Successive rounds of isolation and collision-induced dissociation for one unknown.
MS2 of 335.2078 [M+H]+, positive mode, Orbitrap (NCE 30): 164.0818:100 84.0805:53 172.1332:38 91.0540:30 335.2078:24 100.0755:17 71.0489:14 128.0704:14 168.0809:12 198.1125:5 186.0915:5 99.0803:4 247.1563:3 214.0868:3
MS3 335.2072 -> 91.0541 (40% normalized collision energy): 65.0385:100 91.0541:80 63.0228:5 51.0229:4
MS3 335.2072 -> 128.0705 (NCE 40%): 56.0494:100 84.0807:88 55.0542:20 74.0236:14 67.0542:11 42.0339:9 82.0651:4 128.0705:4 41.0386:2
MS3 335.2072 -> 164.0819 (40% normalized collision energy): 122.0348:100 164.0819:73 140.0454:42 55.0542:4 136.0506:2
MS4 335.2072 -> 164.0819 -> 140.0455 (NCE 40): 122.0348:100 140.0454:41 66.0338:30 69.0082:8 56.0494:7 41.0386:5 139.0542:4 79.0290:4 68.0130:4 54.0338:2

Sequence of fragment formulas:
C17H27N4O3+ -(C10H20N4O3)-> C7H7+
C17H27N4O3+ -(C11H17N3O)-> C6H10NO2+
C17H27N4O3+ -(C9H17NO2)-> C8H10N3O+
Write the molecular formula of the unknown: C17H26N4O3
Can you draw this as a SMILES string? n1c(NC(=O)N2CCC(OC3CCOC3)CC2)cc2n1CCCC2
